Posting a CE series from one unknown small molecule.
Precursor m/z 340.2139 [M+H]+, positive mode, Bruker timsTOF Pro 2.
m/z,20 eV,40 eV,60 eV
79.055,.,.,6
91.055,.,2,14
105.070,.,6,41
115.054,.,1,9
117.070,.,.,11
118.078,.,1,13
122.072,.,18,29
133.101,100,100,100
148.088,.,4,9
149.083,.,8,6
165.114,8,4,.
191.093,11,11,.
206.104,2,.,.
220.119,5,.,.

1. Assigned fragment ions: 191.093 C9H11N4O+, 133.101 C10H13+, 122.072 C6H8N3+, 118.078 C9H10+, 117.070 C9H9+, 105.070 C8H9+, 91.055 C7H7+
2. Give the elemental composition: C19H25N5O
3. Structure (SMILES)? Cc1cc(C)c(CNC(=O)N2CCN(c3ncccn3)CC2)c(C)c1
